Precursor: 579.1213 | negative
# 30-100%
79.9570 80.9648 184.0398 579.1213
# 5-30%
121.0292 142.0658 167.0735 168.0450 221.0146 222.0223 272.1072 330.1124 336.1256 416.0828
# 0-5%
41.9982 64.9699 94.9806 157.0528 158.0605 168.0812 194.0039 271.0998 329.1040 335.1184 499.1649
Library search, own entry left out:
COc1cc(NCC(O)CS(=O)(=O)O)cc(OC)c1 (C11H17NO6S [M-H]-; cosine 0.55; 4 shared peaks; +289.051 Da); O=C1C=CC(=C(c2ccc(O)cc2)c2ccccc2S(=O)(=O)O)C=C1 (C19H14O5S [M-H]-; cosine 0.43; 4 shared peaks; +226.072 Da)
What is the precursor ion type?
[M-H]-
Formulas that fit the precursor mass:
C44H20S (0.0 ppm), C15H31Cl2F4N8O3PS (-0.8 ppm), C35H20N2O7 (+2.6 ppm), C32H24N2O7S (-3.2 ppm); 443 CHNOPSFCl formulas within 5 ppm
Deduce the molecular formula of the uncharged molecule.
C32H24N2O7S
Diagnostic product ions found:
79.9570 = SO3 radical anion
Tentative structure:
COC(=O)c1ccc(C(=O)Nc2ccc(-c3ccc(C(=O)Nc4cccc5cccc(S(=O)(=O)O)c45)cc3)cc2)cc1
Give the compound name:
DRI-C21045
MS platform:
Orbitrap ID-X
Collision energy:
merged NCE 20/60
